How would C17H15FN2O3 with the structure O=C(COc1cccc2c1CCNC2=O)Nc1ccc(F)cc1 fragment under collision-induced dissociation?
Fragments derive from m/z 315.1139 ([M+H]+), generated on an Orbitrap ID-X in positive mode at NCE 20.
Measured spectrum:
124.0554 : 0.03 C7H7FN+
133.0645 : 0.04 C9H9O+
176.0704 : 0.08 C10H10NO2+
297.1035 : 0.04 C17H14FN2O2+
315.1137 : 1.00 C17H16FN2O3+
